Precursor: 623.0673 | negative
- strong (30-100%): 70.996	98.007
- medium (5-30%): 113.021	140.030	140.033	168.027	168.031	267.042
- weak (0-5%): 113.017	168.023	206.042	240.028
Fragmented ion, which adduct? [2M-H]-
Suggest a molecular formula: C13H10F2N2O3S
Main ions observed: 98.007 C4H4NS-
Detected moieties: carboxylic acid; amide; benzene ring; thiazole; aryl fluoride
Annotated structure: Cc1ncsc1C(=O)NC(C(=O)O)c1ccc(F)c(F)c1
Which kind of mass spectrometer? Bruker timsTOF Pro 2
Energy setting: 60 eV
Collision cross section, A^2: 233.5
